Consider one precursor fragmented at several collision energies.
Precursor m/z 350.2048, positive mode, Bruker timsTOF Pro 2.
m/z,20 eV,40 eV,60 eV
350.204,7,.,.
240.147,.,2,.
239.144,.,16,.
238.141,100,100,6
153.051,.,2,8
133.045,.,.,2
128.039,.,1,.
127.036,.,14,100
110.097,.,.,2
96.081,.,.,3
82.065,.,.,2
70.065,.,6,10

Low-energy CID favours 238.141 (C14H18F2N+), whereas high-energy CID favours 127.036 (C7H5F2+).
1. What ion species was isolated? [M+H]+
2. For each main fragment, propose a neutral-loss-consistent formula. 238.141 C14H18F2N+, 127.036 C7H5F2+, 70.065 C4H8N+
3. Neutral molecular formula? C19H25F2N3O
4. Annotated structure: CC(C)c1nnc(CN2CCC(CCc3ccc(F)cc3F)CC2)o1
5. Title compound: 4-[2-(2,4-difluorophenyl)ethyl]-1-{[5-(propan-2-yl)-1,3,4-oxadiazol-2-yl]methyl}piperidine
